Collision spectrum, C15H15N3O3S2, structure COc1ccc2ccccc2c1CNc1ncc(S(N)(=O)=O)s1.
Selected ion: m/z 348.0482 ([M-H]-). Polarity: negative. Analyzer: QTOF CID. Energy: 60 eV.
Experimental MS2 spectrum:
STRONG, 30-100%:
79.981 [H2NO2S-]
MEDIUM, 5-30%:
61.970 [NOS-] 112.982
WEAK, 0-5%:
77.966 [NO2S-] 95.978 95.981
Ion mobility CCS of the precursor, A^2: 181.7
